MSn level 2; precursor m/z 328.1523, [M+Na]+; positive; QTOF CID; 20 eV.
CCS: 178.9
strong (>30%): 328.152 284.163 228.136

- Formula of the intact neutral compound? C17H23NO4
- Inferred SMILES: CC(C(=O)O)C(=O)Nc1ccccc1OCC1CCCCC1
